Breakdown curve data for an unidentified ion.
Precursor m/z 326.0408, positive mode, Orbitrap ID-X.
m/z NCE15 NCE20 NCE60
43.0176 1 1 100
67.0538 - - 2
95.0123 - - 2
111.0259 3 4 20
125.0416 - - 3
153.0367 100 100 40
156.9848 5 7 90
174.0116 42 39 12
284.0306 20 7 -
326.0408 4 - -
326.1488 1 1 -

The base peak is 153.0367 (C8H9OS+) when the collision energy is low and 43.0176 (C2H3O+) when it is high.
1. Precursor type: [M+H]+
2. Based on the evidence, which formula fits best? C15H13ClFNO2S
3. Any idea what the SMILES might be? c1cc(F)c(C(=O)NCCc2ccc(C(C)=O)s2)c(Cl)c1
